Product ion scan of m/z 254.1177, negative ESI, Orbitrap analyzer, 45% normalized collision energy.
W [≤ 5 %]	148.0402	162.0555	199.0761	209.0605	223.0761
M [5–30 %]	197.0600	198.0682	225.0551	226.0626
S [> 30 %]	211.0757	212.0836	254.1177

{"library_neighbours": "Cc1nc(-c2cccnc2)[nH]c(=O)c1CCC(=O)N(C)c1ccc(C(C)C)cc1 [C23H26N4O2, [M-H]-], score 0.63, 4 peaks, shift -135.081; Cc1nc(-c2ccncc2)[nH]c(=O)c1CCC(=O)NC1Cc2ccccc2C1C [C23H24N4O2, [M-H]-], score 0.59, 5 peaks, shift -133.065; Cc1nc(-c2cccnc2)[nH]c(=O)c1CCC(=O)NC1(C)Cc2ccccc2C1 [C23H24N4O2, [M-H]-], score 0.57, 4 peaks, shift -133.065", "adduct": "[M-H]-", "formula": "C16H17NO2", "smiles": "Oc1cc2c(cc1O)C(c1ccccc1)CNCC2"}
